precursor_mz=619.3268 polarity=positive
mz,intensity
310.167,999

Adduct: [2M+H]+
Neutral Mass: 309.1590
Formula: C17H19N5O
Instrument: Bruker timsTOF Pro 2
Collision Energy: 20 eV
Ccs: 243.0
